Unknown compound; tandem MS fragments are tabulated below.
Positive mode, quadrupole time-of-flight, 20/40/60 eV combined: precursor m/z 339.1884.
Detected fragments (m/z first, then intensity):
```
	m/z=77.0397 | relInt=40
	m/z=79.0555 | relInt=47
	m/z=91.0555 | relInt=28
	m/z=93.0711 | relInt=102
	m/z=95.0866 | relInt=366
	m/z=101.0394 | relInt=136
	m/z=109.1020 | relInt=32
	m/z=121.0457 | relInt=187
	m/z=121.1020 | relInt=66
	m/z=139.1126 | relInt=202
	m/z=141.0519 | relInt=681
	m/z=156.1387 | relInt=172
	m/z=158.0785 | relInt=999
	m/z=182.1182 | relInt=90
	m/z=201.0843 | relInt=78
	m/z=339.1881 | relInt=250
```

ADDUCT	[M+H]+
FRAGMENTS	158.0785 C8H10F2N+; 156.1387 C9H18NO+; 141.0519 C8H7F2+; 139.1126 C9H15O+; 95.0866 C7H11+
FORMULA	C18H24F2N2O2
SMILES	O=C(NCCc1cc(F)ccc1F)NC1CCCC12CCOCC2
